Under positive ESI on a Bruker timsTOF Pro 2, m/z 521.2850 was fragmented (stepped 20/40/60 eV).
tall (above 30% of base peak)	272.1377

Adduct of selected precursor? [2M+Na]+
What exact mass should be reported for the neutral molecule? 249.1477
What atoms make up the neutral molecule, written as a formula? C13H19N3O2
Degree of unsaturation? 6
